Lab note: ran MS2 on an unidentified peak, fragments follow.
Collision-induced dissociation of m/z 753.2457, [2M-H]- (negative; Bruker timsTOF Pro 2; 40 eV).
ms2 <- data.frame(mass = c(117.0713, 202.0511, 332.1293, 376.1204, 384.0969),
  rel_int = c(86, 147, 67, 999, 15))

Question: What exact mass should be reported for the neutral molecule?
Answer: 377.1263
Question: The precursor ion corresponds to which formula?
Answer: C44H37N2O10-
Question: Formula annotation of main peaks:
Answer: 376.1204 C22H18NO5-; 332.1293 C21H18NO3-; 202.0511 C11H8NO3-; 117.0713 C9H9-
Question: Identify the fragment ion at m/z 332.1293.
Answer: C21H18NO3-
Question: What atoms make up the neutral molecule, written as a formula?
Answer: C22H19NO5
Question: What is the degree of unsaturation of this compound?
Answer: 14
Question: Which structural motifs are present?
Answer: carboxylic acid, amide, benzene ring, pyrrolidine, furan
Question: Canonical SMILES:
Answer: O=C(O)C1CN(C(=O)c2ccc(Oc3ccccc3)o2)CC1c1ccccc1
